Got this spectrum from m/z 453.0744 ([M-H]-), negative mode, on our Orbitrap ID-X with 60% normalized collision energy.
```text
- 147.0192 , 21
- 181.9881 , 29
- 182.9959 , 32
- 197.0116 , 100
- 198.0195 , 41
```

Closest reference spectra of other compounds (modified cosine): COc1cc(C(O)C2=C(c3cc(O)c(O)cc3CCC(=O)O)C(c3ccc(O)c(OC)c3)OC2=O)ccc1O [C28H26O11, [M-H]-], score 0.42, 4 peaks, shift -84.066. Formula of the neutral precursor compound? C19H20Cl2N4O5. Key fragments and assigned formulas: 197.0116 C8H6ClN2O2-. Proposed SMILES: COc1cc(C=NNC(=O)NN=Cc2cc(Cl)c(OC)c(OC)c2)cc(Cl)c1OC.
